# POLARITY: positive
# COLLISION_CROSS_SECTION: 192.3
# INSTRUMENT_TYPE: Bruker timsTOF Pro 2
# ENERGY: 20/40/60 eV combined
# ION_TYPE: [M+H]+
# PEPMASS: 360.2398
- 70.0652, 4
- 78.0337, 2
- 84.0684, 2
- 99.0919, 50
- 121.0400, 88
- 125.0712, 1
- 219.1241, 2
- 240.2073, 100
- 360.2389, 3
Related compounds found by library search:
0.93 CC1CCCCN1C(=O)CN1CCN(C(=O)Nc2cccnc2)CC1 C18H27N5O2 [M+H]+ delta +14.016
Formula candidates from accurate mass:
C10H31FN9O2P (+0.8 ppm), C19H29N5O2 (+1.1 ppm), C16H33ClF3N3 (+2.8 ppm), C14H30ClN9 (+3.5 ppm), C17H28F3N5 (+7.9 ppm); 19 CHNOPSFCl formulas within 10 ppm
Top-ranked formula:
C19H29N5O2
Ion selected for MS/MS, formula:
C19H30N5O2+
What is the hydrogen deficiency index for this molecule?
8
Annotation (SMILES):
CC1CCCC(NC(=O)CN2CCN(C(=O)Nc3cccnc3)CC2)C1
